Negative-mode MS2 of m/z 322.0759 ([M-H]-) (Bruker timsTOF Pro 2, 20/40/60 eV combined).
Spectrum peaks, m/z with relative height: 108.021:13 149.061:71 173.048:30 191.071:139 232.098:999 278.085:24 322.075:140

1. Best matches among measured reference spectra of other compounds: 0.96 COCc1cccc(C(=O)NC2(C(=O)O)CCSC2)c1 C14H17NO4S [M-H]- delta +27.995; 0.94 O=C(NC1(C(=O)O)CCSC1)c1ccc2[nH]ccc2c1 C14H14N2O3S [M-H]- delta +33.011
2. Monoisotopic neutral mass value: 323.0827
3. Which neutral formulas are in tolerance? C15H17NO5S (+1.3 ppm), C10H15ClF5N3O (+2.5 ppm), C14H18N3O2PS (-7.9 ppm); 66 CHNOPSFCl formulas within 10 ppm
4. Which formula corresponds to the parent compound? C15H17NO5S
5. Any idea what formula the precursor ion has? C15H16NO5S-
6. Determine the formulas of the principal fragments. 232.098 C13H14NO3-; 149.061 C9H9O2-
7. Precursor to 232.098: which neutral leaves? C2H2O2S
8. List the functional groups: carboxylic acid, amide, thioether, benzene ring
9. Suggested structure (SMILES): C1CCOc2ccc(C(=O)NC3(C(=O)O)CCSC3)cc2O1
